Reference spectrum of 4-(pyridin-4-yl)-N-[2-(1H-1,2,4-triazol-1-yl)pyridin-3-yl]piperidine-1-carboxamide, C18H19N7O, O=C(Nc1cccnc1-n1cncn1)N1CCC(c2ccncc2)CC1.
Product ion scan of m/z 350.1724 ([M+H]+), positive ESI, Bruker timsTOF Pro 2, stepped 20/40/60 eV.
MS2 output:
ms2 <- data.frame(mz = c(350.1719, 189.1029, 188.0572, 163.1234, 161.0474, 146.0969, 144.0813, 134.0367, 133.0494, 132.0806, 131.0727, 130.0655, 119.0241, 118.0652, 117.0575, 80.0494),
  int = c(15, 86, 100, 83, 35, 43, 31, 12, 14, 17, 24, 35, 8, 18, 14, 9),
  annotation = c("C18H20N7O+", "C11H13N2O+", "C8H6N5O+", "C10H15N2+", NA, "C10H12N+", "C10H10N+", "C6H4N3O+", NA, "C9H10N+", "C9H9N+", "C9H8N+", "C6H3N2O+", "C8H8N+", "C8H7N+", "C5H6N+"))
